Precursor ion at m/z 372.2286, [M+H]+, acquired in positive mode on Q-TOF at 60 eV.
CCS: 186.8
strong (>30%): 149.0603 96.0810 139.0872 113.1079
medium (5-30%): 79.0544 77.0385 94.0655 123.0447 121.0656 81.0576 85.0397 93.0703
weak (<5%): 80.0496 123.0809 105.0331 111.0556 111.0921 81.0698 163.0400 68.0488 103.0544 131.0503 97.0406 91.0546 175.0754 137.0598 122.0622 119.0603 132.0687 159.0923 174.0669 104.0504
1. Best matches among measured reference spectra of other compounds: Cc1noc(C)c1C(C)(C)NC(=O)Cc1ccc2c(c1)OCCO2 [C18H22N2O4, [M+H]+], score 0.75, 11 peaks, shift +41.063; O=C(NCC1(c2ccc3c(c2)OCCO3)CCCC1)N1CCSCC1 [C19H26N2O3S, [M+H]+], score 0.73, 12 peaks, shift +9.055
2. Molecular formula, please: C21H29N3O3
3. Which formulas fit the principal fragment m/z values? 149.0603 C9H9O2+, 139.0872 C7H11N2O+, 113.1079 C6H13N2+, 96.0810 C6H10N+, 79.0544 C6H7+
4. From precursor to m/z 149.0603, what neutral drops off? C12H21N3O
5. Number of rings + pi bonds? 9
6. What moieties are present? secondary amine; urea; benzene ring; piperidine; piperazine
7. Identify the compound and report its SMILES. O=C(NCC1(c2ccc3c(c2)OCCO3)CCCC1)N1CC2CCC1CN2
8. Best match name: N-{[1-(2,3-dihydro-1,4-benzodioxin-6-yl)cyclopentyl]methyl}-2,5-diazabicyclo[2.2.2]octane-2-carboxamide
